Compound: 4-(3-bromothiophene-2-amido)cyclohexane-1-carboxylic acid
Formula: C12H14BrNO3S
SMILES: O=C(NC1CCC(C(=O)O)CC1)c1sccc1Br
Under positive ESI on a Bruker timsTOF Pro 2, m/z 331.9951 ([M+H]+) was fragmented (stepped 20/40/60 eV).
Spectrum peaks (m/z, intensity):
{79.055: I = 13; 81.071: I = 44; 81.989: I = 5; 109.066: I = 10; 123.024: I = 3; 127.077: I = 4; 171.051: I = 9; 188.901: I = 100; 205.928: I = 98; 285.989: I = 7; 331.997: I = 31}
